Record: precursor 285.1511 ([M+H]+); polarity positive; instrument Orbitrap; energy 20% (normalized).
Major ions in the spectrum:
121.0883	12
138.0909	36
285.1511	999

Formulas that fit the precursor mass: C16H17FN4 (+0.3 ppm), C12H22F2O5 (+1.0 ppm), C13H26F2S2 (-2.0 ppm), C8H21FN6O2S (+2.6 ppm); 8 CHNOPSFCl formulas within 5 ppm
Based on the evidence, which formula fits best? C16H17FN4
Propose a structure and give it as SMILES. c1cc(F)cc2c1nc(NCc1ccc(C)c(C)n1)n2C
